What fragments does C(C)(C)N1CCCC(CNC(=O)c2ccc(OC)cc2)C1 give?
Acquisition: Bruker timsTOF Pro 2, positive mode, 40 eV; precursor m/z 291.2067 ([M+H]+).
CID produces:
Intense [over 30%]	135.045 [C8H7O2+]
Moderate [5 to 30%]	77.039 [C6H5+], 107.050 [C7H7O+]
CCS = 170.8
